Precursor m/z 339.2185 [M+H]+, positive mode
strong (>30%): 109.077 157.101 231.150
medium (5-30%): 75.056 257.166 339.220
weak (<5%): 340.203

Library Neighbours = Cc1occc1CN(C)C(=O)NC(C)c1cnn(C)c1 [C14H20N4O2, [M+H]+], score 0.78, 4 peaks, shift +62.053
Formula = C20H26N4O
Smiles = N(C(=O)N(C)C(C)c1cnn(C)c1)C1CC2CCCc3cccc1c32
Name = 3-(1,2,2a,3,4,5-hexahydroacenaphthylen-1-yl)-1-methyl-1-[1-(1-methyl-1H-pyrazol-4-yl)ethyl]urea
Instrument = Bruker timsTOF Pro 2
Collision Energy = 20 eV
Ccs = 268.7
